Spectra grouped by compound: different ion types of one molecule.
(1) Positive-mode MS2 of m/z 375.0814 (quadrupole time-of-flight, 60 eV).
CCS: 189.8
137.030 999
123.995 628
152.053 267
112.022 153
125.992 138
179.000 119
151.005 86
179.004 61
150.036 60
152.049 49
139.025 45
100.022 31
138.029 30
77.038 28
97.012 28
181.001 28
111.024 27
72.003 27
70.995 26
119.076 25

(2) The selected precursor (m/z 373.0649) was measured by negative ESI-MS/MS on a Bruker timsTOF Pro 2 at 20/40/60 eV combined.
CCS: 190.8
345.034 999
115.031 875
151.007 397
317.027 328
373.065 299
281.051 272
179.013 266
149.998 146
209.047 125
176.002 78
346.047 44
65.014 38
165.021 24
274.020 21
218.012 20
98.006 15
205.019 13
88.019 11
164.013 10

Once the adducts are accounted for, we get 374.0741 from 375.0814 as [M+H]+; 374.0722 from 373.0649 as [M-H]-.
Formula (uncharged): C16H15ClN6OS. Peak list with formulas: from the [M+H]+ precursor, 152.053 C8H10NS+; 150.036 C8H8NS+; 137.030 C7H7NS+; 123.995 C6H3ClN+; 112.022 C5H6NS+. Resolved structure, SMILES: Cc1csc(C2(NC(=O)c3ccc(-n4cnnn4)cc3Cl)CCC2)n1.
